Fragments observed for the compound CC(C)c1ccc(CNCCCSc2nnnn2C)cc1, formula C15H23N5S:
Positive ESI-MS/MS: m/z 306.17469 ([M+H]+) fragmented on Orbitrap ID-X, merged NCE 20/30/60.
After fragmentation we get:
m/z (Th):
58.06494, 79.05389, 88.02124, 89.02906, 91.05388, 93.06955, 105.06950, 118.07737, 131.08528, 133.06471, 133.10089, 157.05409, 222.09492, 306.17495
rel_int:
5, 2, 4, 5, 9, 2, 75, 4, 5, 24, 100, 7, 7, 12
assignment:
C3H8N+, C6H7+, C3H6NS+, C3H7NS+, C7H7+, C7H9+, C8H9+, C9H10+, C10H11+, -, C10H13+, C5H9N4S+, -, C15H24N5S+
